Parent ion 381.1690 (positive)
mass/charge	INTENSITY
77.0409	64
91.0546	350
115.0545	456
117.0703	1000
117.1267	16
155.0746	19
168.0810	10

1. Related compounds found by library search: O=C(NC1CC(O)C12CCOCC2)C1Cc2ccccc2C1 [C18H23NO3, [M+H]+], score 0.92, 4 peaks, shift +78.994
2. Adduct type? [M+Na]+
3. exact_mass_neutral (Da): 358.1794
4. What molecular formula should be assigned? C22H22N4O
5. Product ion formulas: 117.0703 C9H9+; 115.0545 C9H7+; 91.0546 C7H7+
6. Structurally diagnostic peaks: 91.0546 = benzyl/tropylium
7. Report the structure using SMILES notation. c1(=O)n(Cc2ccc(C=C)cc2)c2ccccc2c2nc(CC(C)C)nn12
8. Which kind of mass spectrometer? Bruker timsTOF Pro 2
9. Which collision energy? 60 eV
10. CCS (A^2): 204.8
